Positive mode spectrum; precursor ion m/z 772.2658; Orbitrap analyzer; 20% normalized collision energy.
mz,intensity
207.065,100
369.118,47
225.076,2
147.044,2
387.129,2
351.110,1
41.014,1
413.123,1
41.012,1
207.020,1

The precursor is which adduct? [M+NH4]+. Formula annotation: C34H42O19. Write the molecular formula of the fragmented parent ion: C34H46NO19+. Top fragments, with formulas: 369.118 C17H21O9+, 207.065 C11H11O4+. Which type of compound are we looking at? Phenylpropanoids and polyketides > Cinnamic acids and derivatives > Hydroxycinnamic acids and derivatives. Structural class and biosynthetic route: Shikimates and Phenylpropanoids; Phenylpropanoids (C6-C3). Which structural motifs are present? ester, phenol, alcohol, methoxy, glycoside, benzene ring. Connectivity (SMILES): COc1cc(C=CC(=O)OCC2OC(OC3(CO)OC(CO)C(O)C3OC(=O)C=Cc3cc(OC)c(O)c(OC)c3)C(O)C(O)C2O)cc(OC)c1O. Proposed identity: 3',6-Disinapoylsucrose.
